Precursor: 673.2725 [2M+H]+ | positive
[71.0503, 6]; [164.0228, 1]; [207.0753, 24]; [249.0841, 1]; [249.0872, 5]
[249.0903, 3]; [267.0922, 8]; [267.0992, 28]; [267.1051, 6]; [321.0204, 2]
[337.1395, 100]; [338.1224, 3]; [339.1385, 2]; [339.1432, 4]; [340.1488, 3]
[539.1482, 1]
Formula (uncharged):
C16H20N2O6
What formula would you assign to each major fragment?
337.1395 C16H21N2O6+; 267.0992 C12H15N2O5+; 207.0753 C10H11N2O3+
Key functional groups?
carboxylic acid; amide; pyridine; morpholine
What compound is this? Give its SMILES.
O=C(O)CC1COCCN1C(=O)c1ccnc(OC2CCOC2)c1
Which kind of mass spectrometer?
Bruker timsTOF Pro 2
CE:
20/40/60 eV combined
Collision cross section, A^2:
243.2
